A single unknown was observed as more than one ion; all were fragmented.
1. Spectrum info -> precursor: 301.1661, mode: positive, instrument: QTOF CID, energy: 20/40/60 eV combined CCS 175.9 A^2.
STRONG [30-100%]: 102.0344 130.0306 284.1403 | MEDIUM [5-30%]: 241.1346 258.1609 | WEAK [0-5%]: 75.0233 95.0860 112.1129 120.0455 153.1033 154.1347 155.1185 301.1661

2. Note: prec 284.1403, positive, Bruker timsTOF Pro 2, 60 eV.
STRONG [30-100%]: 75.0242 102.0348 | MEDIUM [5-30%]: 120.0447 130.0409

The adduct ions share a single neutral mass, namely 300.1588 from 301.1661 as [M+H]+, 300.1596 from 284.1403 as [M+H-NH3]+.
Q: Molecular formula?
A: C16H20N4O2
Q: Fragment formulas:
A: from the [M+H-NH3]+ precursor, 120.0447 C7H6NO+; 102.0348 C7H4N+; 75.0242 C6H3+
Q: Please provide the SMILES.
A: CC1CCCN(C(=O)c2ccc(-c3ncon3)cc2)C1CN
Q: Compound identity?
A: 1-{3-methyl-1-[4-(1,2,4-oxadiazol-3-yl)benzoyl]piperidin-2-yl}methanamine
